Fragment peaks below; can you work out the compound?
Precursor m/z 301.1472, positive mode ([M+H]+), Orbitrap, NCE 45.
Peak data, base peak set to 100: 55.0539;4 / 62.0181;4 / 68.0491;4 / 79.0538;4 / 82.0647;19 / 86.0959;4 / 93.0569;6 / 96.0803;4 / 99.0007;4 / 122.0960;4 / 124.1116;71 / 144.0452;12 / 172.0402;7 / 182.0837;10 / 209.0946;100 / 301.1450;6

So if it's [M+H]+, the molecule itself is 301.1472 - 1.0073 = 300.1399 Da.
Candidate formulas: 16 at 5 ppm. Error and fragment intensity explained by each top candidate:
C14H22FN2O2P -1.2 ppm, 56%
C15H22ClFN2O -1.8 ppm, 56%
C18H21ClN2 +2.0 ppm, 55%
C16H20N4S -3.1 ppm, 92%
C16H17FN4O +4.3 ppm, 89%
The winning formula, C16H20N4S, shows a -3.1 ppm deviation and RDBE 9.
With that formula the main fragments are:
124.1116 C8H14N+, loss of C8H7N3S
122.0960 C8H12N+, loss of C8H9N3S
96.0803 C6H10N+, loss of C10H11N3S
93.0569 C6H7N+, loss of C10H14N3S
86.0959 C5H12N+, loss of C11H9N3S
82.0647 C5H8N+, loss of C11H13N3S
79.0538 C6H7+, loss of C10H14N4S
68.0491 C4H6N+, loss of C12H15N3S
55.0539 C4H7+, loss of C12H14N4S
ID: CC1CC(Nc2nc(-c3ccccc3)ns2)CN1C1CC1  FORMULA: C16H20N4S
